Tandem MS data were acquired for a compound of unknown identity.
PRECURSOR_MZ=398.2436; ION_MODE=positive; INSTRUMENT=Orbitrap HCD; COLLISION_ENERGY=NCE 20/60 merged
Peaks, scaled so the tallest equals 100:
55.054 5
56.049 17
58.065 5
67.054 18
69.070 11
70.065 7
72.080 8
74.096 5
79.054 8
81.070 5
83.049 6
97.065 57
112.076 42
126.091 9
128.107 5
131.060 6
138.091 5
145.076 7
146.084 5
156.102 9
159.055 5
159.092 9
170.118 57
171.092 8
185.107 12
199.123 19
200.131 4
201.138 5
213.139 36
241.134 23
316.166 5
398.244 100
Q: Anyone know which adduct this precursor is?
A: [M+H]+
Q: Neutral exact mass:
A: 397.2365
Q: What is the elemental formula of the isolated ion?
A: C23H32N3O3+
Q: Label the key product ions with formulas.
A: 170.118 C9H16NO2+; 112.076 C6H10NO+; 97.065 C6H9O+
Q: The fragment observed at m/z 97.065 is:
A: C6H9O+
Q: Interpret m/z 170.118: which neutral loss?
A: C14H16N2O
Q: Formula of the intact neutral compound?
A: C23H31N3O3
Q: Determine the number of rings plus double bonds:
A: 10
Q: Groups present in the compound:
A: amide; benzene ring; morpholine; imidazole
Q: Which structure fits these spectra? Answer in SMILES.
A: O=C(Cn1c(C2CCCCC2)nc2ccccc21)N1CCOC2(CCOCC2)C1
